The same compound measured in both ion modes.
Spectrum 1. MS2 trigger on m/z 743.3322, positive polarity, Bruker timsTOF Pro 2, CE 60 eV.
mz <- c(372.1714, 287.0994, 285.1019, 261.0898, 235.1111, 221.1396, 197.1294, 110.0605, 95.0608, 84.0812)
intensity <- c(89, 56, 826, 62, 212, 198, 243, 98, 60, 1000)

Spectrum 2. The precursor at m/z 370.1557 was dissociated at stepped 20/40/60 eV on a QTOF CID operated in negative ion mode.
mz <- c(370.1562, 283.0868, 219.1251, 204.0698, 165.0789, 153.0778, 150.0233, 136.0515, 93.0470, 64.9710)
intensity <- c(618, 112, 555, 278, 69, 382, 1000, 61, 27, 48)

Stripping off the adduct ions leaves 371.1625 from 743.3322 as [2M+H]+, 371.1630 from 370.1557 as [M-H]-.
1. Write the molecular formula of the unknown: C15H25N5O4S
2. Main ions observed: from the [2M+H]+ precursor, 285.1019 C11H17N4O3S+, 235.1111 C9H19N2O3S+, 221.1396 C11H17N4O+, 110.0605 C6H8NO+, 84.0812 C5H10N+
3. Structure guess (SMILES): O=C(NCCc1cn[nH]c1)N1CCCC(S(=O)(=O)N2CCOCC2)C1
